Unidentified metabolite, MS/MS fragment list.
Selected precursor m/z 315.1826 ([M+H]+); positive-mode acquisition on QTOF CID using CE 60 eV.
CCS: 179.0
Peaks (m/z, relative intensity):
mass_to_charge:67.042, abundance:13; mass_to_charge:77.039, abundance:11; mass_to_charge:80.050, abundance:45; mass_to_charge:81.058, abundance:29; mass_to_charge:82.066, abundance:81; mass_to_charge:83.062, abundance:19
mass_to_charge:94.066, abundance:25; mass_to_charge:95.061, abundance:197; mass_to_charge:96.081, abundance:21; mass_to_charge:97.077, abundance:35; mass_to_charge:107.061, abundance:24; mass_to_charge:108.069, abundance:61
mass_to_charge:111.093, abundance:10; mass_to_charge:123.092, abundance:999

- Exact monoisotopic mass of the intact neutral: 314.1743
- Report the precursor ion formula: C17H23N4O2+
- Major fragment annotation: 123.092 C7H11N2+; 108.069 C6H8N2+; 97.077 C5H9N2+; 95.061 C5H7N2+; 80.050 C5H6N+
- Give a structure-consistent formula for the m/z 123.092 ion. C7H11N2+
- Neutral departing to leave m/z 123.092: C10H12N2O2
- Which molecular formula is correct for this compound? C17H22N4O2
- rdbe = 9
- Contained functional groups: methoxy, aniline nitrogen, benzene ring, pyrazole
- Give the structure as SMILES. O(C)CCc1ccc2oc(NCc3cn(C)nc3CC)nc2c1
